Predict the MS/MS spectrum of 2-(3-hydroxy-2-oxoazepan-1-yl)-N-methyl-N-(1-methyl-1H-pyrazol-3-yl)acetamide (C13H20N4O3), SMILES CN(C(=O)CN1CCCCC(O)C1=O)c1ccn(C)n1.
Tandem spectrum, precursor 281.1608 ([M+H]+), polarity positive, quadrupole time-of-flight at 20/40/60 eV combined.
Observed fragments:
big peaks, >30%: 142.087; 170.082 | mid-size peaks, 5-30%: 70.066; 114.092
